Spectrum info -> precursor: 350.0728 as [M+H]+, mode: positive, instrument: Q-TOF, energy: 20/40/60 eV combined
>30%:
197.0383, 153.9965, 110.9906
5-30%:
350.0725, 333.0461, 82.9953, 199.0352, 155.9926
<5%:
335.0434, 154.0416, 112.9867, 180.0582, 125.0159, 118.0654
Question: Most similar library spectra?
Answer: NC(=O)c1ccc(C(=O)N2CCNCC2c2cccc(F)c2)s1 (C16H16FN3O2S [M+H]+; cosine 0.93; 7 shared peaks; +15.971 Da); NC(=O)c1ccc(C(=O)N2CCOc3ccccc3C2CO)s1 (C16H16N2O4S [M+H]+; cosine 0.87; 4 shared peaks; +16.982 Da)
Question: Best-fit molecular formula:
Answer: C16H16ClN3O2S
Question: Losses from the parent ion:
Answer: H3N (ammonia) to 333.0461
Question: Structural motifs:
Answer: amide, secondary amine, benzene ring, piperazine, thiophene, aryl chloride
Question: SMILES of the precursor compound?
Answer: N1CCN(C(=O)c2ccc(C(N)=O)s2)C(c2ccccc2Cl)C1
